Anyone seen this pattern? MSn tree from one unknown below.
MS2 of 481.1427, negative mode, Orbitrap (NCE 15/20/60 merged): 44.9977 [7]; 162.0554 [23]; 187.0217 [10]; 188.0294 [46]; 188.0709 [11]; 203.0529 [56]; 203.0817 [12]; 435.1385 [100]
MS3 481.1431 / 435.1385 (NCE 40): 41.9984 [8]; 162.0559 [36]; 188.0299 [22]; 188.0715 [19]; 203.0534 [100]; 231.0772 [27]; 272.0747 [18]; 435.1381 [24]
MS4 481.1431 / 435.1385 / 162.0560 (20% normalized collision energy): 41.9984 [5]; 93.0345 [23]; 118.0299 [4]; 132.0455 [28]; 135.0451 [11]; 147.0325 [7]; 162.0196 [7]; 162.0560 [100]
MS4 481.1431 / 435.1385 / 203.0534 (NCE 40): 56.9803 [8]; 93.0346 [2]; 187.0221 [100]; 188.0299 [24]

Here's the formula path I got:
C25H25N2O6S-, minus CH2O2 gives C24H23N2O4S-, minus C15H15NO2S gives C9H8NO2-
C25H25N2O6S-, minus CH2O2 gives C24H23N2O4S-, minus C12H12N2O3 gives C12H11OS-
{"adduct": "[M+HCOO]-", "formula": "C24H24N2O4S", "smiles": "COc1ccc(-c2cc(C(=O)N3CCN(C(=O)c4cccc(O)c4)CC3)sc2C)cc1"}
